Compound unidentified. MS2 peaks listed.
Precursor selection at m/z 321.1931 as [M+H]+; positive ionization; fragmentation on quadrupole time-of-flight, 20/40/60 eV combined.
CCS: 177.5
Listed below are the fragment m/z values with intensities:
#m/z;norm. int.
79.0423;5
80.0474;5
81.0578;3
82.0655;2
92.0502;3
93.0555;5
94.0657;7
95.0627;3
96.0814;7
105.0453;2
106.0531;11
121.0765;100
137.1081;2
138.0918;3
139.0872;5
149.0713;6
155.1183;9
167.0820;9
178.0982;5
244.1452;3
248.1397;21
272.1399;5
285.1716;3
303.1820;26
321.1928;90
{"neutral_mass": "320.1848", "precursor_ion": "C16H25N4O3+", "fragments": "303.1820 C16H23N4O2+, 248.1397 C13H18N3O2+, 167.0820 C8H11N2O2+, 155.1183 C8H15N2O+, 121.0765 C7H9N2+, 106.0531 C6H6N2+, 96.0814 C6H10N+, 94.0657 C6H8N+", "neutral_losses": "H2O (water) to 303.1820", "formula": "C16H24N4O3", "rdbe": "7", "groups": "amide, alcohol, aniline nitrogen, pyridine, piperidine", "name": "2-{1-[4-(dimethylamino)pyridine-2-carbonyl]-3-hydroxypiperidin-3-yl}-N-methylacetamide", "smiles": "CNC(=O)CC1(O)CCCN(C(=O)c2cc(N(C)C)ccn2)C1"}
